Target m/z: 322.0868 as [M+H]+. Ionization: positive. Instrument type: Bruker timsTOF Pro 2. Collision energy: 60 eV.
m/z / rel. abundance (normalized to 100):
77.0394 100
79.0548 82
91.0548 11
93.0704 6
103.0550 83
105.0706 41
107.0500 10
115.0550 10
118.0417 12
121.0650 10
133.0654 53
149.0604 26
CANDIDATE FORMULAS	C14H13ClFN5O (+0.8 ppm), C22H11NO2 (+1.7 ppm), C8H14F3N3O7 (+3.5 ppm), C14H15N3O4S (+3.7 ppm); 73 CHNOPSFCl formulas within 10 ppm
FORMULA	C14H15N3O4S
GROUPS	sulfonamide; benzene ring
SMILES	CC1Cc2cc(S(=O)(=O)Nc3nnc(C4CC4)o3)ccc2O1
NAME	N-(5-cyclopropyl-1,3,4-oxadiazol-2-yl)-2-methyl-2,3-dihydro-1-benzofuran-5-sulfonamide
